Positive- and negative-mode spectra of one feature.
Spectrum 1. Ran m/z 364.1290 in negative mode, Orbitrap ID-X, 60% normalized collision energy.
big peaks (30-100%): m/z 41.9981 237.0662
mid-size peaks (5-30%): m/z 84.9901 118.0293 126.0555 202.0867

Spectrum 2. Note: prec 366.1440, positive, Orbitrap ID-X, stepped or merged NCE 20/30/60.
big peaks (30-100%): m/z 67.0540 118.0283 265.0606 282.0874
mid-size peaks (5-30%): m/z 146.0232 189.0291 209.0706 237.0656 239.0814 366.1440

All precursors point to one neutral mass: 365.1363 from 364.1290 as [M-H]-; 365.1367 from 366.1440 as [M+H]+.
Question: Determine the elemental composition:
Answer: C20H19N3O4
Question: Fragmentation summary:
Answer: from the [M-H]- precursor, 237.0662 C14H9N2O2-; 126.0555 C6H8NO2-; 41.9981 CNO-
Question: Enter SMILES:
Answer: O=C(NC(CO)C1CC1)c1ccc2c(=O)n(-c3ccccc3)c(=O)[nH]c2c1
